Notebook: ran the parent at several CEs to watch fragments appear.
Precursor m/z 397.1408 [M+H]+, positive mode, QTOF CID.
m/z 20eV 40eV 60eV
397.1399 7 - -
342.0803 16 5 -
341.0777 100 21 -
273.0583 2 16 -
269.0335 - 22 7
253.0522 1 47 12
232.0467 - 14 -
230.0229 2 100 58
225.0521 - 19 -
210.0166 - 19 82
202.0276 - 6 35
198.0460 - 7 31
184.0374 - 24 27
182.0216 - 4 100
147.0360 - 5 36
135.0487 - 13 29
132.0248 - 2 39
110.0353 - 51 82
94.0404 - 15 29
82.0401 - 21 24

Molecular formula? C17H16F4N6O
Molecular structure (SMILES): CC(C)(C)n1cc(NC(=O)c2nnn(-c3ccc(F)cc3)c2C(F)(F)F)cn1
